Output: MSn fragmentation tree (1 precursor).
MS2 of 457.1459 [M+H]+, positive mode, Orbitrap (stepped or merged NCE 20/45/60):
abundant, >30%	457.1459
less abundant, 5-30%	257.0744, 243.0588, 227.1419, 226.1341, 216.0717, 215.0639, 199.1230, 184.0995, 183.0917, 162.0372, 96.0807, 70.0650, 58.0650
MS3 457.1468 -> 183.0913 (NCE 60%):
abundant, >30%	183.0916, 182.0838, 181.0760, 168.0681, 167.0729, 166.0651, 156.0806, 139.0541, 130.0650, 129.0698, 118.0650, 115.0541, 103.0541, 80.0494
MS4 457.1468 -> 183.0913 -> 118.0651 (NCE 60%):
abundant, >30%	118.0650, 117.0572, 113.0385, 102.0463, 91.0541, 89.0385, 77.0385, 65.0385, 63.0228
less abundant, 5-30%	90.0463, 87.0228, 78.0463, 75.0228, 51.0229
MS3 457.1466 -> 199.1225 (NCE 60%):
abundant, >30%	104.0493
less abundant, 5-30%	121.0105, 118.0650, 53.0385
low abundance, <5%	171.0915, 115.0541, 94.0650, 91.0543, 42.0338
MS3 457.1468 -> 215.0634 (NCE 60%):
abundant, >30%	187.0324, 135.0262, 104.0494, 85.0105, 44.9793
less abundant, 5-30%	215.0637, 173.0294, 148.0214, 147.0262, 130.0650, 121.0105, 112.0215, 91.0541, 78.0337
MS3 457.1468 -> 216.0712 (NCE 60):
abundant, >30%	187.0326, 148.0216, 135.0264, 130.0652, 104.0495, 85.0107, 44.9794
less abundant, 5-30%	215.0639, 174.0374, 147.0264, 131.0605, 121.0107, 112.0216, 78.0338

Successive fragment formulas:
C23H26ClN4O2S+ -(C11H15ClN2O2)-> C12H11N2S+
C23H26ClN4O2S+ -(C11H14ClN2O2)-> C12H12N2S+
- What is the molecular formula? C23H25ClN4O2S
- Resolved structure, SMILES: COc1ccc(NC(=O)CSC2=NC3(CCN(C)CC3)N=C2c2ccccc2)cc1Cl
